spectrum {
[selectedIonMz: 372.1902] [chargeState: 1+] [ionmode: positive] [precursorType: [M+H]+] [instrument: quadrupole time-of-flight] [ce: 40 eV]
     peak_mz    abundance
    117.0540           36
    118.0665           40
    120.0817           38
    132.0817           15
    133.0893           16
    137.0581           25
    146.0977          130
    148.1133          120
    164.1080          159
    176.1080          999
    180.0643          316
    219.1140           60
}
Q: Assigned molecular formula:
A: C18H24F3N3O2
Q: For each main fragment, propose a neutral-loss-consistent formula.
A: 219.1140 C12H15N2O2+; 180.0643 C7H9F3NO+
Q: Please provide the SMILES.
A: O=C(NCc1ccccc1N1CCOCC1)N1CCCC(C(F)(F)F)C1
Q: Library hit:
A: N-{[2-(morpholin-4-yl)phenyl]methyl}-3-(trifluoromethyl)piperidine-1-carboxamide
